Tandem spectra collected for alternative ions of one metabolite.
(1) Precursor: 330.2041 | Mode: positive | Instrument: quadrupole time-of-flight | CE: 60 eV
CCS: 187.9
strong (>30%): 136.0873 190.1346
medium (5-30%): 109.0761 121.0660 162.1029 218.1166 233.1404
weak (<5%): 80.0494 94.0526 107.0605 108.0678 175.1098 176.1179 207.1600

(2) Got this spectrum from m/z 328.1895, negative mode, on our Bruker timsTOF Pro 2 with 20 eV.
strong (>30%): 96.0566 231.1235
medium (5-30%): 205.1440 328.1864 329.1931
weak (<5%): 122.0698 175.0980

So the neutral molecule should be 329.1968 from 330.2041 as [M+H]+; 329.1968 from 328.1895 as [M-H]-.
Formula: C16H23N7O. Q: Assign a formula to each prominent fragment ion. from the [M+H]+ precursor, 233.1404 C12H17N4O+, 190.1346 C11H16N3+, 162.1029 C9H12N3+, 136.0873 C7H10N3+, 109.0761 C6H9N2+. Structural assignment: c1c(CC)ncnc1N1CCC(NC(=O)Nc2cnn(C)c2)CC1.
